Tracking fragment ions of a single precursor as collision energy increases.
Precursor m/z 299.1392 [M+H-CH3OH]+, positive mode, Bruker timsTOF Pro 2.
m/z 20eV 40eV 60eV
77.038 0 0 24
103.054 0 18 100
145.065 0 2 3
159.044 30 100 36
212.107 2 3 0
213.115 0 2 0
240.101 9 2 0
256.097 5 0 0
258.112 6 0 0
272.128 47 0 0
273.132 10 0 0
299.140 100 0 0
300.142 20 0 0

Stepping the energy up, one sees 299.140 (C17H19N2O3+) lose its lead to 103.054 (C8H7+).
Which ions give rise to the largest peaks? 272.128 C16H18NO3+; 159.044 C10H7O2+; 103.054 C8H7+; 77.038 C6H5+
Deduce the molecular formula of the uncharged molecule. C18H22N2O4
Translate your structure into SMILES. CNC(=O)C1(COC)CCCN1C(=O)c1cc2cccc(C)c2o1
